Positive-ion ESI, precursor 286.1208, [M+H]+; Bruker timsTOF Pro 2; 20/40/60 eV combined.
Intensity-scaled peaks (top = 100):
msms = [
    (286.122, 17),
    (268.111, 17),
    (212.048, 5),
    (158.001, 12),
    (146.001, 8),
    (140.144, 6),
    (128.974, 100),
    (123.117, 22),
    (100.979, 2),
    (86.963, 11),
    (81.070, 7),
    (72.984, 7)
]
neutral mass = 285.1132
precursor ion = C14H21ClNO3+
fragments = 268.111 C14H19ClNO2+, 158.001 C6H5ClNO2+, 146.001 C5H5ClNO2+, 128.974 C5H2ClO2+, 123.117 C9H15+
formula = C14H20ClNO3
groups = amide, alcohol, pyrrolidine, furan, aryl chloride
smiles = CC(C)CC1(CO)CCCN1C(=O)c1ccoc1Cl
